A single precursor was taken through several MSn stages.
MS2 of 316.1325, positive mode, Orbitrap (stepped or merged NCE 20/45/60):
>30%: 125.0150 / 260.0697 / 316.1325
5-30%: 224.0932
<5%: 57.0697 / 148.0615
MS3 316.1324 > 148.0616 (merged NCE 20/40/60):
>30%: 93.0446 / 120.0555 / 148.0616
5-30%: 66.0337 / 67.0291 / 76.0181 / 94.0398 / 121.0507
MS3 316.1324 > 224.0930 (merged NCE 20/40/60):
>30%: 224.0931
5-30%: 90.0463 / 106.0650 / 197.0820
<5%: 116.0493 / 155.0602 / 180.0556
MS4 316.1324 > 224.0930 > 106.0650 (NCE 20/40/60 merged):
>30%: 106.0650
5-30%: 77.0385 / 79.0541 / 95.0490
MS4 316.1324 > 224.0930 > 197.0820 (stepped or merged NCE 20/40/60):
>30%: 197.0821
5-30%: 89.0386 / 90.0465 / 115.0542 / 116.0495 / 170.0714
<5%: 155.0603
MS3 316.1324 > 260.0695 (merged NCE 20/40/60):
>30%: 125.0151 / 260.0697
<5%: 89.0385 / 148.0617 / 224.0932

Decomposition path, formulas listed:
C16H19ClN5+ -(C10H13Cl)-> C6H6N5+
C16H19ClN5+ -(C4H9Cl)-> C12H10N5+ -(CHN)-> C11H9N4+
C16H19ClN5+ -(C4H8)-> C12H11ClN5+
{"adduct": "[M+H]+", "formula": "C16H18ClN5", "smiles": "CCC(C)Nc1ncnc2c1cnn2Cc1ccc(Cl)cc1"}
